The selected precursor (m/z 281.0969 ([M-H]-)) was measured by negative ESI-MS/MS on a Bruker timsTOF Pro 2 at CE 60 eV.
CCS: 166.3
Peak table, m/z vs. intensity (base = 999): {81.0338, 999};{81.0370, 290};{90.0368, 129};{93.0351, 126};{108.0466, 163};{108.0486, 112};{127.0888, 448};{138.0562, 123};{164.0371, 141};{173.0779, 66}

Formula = C13H18N2O3S
Name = 2-[(2-methylfuran-3-yl)formamido]-N-(thian-4-yl)acetamide
Smiles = Cc1occc1C(=O)NCC(=O)NC1CCSCC1
